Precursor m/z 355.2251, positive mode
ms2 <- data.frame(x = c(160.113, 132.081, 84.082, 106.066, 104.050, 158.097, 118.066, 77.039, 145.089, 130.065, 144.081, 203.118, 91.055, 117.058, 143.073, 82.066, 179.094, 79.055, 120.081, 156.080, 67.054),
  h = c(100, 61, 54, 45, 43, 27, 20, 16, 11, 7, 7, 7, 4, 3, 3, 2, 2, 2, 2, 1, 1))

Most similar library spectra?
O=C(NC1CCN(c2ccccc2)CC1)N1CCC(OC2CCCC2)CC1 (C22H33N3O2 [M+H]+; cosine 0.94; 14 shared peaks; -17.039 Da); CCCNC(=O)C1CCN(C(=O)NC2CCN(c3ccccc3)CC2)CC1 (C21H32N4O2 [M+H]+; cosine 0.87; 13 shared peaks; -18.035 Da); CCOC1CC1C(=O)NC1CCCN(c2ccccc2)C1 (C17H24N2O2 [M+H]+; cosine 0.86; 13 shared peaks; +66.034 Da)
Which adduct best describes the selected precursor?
[M+H]+
Neutral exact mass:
354.2168
Formula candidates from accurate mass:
C19H26N6O (+2.9 ppm), C18H30N2O5 (+6.6 ppm), C16H32F2N2O2S (+7.2 ppm); 34 CHNOPSFCl formulas within 10 ppm
Candidate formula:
C19H26N6O
Precursor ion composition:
C19H27N6O+
The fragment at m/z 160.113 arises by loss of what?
C8H13N5O
What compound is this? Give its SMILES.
O=C(NC1CCN(c2ccccc2)CC1)N1CCCC(n2cncn2)C1
Can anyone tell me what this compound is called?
N-(1-phenylpiperidin-4-yl)-3-(1H-1,2,4-triazol-1-yl)piperidine-1-carboxamide
MS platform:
Bruker timsTOF Pro 2
Which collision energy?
60 eV
Collision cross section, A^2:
184.3
